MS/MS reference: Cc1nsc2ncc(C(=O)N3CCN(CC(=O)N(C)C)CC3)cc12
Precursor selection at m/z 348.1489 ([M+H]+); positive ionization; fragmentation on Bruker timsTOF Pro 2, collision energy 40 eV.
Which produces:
m/z	Abundance	Ion
149.0174	7	C7H5N2S+
177.0122	100	C8H5N2OS+
220.0546	11	C10H10N3OS+
246.0698	6	C12H12N3OS+
275.0973	24	C13H15N4OS+
